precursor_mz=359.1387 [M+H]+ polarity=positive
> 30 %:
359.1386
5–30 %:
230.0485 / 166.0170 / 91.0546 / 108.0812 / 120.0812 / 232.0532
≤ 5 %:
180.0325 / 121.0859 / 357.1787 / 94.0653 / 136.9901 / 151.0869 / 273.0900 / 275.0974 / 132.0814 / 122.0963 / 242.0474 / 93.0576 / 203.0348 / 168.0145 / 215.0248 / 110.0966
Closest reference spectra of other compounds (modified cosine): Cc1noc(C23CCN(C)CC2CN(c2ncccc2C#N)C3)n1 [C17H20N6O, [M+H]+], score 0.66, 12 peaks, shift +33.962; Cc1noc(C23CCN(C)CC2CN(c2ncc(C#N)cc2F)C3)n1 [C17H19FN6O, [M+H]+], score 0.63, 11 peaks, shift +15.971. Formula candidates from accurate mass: C19H22ClF3O (+0.8 ppm), C17H19ClN6O (+1.5 ppm), C17H18F4N2O2 (+2.7 ppm), C13H25F2N2O3PS (+6.3 ppm), C18H14N8O (+6.6 ppm); 91 CHNOPSFCl formulas within 10 ppm. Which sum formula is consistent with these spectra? C17H19ClN6O. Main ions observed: 230.0485 C12H9ClN3+, 180.0325 C8H7ClN3+, 166.0170 C7H5ClN3+, 136.9901 C6H2ClN2+, 120.0812 C8H10N+, 108.0812 C7H10N+, 94.0653 C6H8N+, 91.0546 C7H7+. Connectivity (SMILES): Cc1noc(C23CCN(C)CC2CN(c2ccc(Cl)c(C#N)n2)C3)n1. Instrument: Bruker timsTOF Pro 2. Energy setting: stepped 20/40/60 eV. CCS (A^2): 180.9.
